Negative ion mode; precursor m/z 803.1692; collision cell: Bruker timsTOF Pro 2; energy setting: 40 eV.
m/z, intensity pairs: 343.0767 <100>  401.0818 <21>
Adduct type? [2M-H]-
Monoisotopic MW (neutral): 402.0886
Which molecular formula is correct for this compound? C19H18N2O6S
